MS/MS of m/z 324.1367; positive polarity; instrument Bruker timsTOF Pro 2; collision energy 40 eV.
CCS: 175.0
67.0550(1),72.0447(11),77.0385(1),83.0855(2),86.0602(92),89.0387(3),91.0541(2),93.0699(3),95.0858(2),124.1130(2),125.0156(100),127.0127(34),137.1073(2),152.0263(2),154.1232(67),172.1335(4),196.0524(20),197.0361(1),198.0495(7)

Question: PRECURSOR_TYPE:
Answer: [M+H]+
Question: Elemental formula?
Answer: C17H22ClNO3
Question: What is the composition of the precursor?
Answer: C17H23ClNO3+
Question: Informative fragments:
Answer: 125.0156 = chlorobenzyl
Question: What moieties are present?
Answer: amide, alcohol, benzene ring, morpholine, aryl chloride
Question: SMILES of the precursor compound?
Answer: O=C(Cc1cccc(Cl)c1)N1CCOCC1C1CCCC1O
Question: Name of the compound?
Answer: 2-(3-chlorophenyl)-1-[3-(2-hydroxycyclopentyl)morpholin-4-yl]ethan-1-one
